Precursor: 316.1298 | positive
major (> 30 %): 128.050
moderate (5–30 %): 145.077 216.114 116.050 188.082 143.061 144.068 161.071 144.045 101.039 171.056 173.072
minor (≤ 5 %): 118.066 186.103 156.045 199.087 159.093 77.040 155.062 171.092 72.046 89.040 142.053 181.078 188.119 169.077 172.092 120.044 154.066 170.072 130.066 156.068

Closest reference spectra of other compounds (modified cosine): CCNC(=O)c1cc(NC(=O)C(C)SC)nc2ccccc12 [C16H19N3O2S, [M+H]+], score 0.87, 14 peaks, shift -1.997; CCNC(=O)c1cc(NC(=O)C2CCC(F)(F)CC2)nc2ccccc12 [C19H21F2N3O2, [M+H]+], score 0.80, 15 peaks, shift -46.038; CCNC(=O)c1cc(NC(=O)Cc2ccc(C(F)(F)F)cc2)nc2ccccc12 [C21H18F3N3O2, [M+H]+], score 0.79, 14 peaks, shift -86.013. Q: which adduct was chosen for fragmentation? [M+H]+. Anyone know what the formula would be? C16H17N3O4. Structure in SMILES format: CCNC(=O)c1cc(NC(=O)CCC(=O)O)nc2ccccc12. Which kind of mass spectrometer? Bruker timsTOF Pro 2. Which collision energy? 60 eV. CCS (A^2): 176.9.
